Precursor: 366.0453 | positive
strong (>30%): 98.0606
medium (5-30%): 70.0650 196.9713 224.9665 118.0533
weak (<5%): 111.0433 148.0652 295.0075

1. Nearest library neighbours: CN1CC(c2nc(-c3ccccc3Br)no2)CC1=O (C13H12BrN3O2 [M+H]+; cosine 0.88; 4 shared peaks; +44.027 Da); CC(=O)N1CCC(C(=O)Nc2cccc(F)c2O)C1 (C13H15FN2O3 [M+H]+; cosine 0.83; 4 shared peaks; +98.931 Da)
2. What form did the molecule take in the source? [M+H]+
3. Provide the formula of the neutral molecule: C15H16BrN3O3
4. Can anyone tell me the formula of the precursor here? C15H17BrN3O3+
5. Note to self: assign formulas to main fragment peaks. 224.9665 C8H6BrN2O+; 196.9713 C7H6BrN2+; 118.0533 C7H6N2+; 111.0433 C6H7O2+; 98.0606 C5H8NO+; 70.0650 C4H8N+
6. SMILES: CC(=O)N1CCC(C(=O)N2CC(=O)Nc3ccc(Br)cc32)C1
7. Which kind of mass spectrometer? Bruker timsTOF Pro 2
8. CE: 60 eV
9. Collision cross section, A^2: 180.3
